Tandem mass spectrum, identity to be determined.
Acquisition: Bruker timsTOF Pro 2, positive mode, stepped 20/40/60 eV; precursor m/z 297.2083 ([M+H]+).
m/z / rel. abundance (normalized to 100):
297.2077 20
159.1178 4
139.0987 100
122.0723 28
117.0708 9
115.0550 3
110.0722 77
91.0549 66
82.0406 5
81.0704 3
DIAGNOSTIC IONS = 91.0549 = benzyl/tropylium
FORMULA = C18H24N4
RDBE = 9
GROUPS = secondary amine, benzene ring
SMILES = c1ccc(C(CC2CCC2)NCc2nnc3n2CCC3)cc1
